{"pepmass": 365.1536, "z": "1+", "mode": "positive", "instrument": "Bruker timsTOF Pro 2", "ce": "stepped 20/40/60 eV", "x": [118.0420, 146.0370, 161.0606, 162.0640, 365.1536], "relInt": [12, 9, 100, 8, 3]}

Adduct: [M+H]+
Fragments: 161.0606 C10H9O2+, 146.0370 C9H6O2+, 118.0420 C8H6O+
Formula: C18H24N2O4S
Smiles: COc1ccc2oc(CN3CCCN(S(=O)(=O)C4CC4)CC3)cc2c1
Name: 1-(cyclopropanesulfonyl)-4-[(5-methoxy-1-benzofuran-2-yl)methyl]-1,4-diazepane
